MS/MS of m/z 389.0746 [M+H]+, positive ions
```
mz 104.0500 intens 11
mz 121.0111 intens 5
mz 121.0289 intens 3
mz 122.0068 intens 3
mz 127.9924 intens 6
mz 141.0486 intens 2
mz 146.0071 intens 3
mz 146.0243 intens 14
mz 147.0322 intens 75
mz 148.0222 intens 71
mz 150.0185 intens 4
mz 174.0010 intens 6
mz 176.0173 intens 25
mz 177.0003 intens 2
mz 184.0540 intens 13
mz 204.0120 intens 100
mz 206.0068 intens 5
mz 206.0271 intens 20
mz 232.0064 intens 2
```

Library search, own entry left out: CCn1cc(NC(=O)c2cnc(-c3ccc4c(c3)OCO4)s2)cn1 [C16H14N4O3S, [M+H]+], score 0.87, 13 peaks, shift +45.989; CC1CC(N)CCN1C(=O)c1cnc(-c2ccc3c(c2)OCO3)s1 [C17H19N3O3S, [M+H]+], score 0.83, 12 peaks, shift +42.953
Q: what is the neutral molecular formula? C17H16N4O3S2
The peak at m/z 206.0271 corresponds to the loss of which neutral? C7H9N3OS
Predicted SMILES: CC(C)(C)c1nnc(NC(=O)c2cnc(-c3ccc4c(c3)OCO4)s2)s1
Which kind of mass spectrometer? Bruker timsTOF Pro 2
Which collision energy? 60 eV
CCS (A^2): 197.6
